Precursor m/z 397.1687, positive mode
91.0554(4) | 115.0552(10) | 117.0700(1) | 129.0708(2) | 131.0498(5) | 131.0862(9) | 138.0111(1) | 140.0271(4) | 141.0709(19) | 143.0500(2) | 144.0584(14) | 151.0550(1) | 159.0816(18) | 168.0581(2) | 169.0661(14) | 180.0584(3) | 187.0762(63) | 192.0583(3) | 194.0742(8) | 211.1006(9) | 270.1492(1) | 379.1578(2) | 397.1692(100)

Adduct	[M+H]+
Candidate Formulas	C14H27F3O9 (+1.8 ppm), C12H24N6O9 (+2.4 ppm), C23H25ClN2O2 (+2.4 ppm), C28H25Cl (-7.7 ppm), C19H21ClN8 (+9.2 ppm); 116 CHNOPSFCl formulas within 10 ppm
Formula	C23H25ClN2O2
Smiles	O=C(NCC1CCN(c2ccccc2Cl)C1)C1CC12CCOc1ccccc12
Instrument	Bruker timsTOF Pro 2
Collision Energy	20/40/60 eV combined
Ccs	198.5
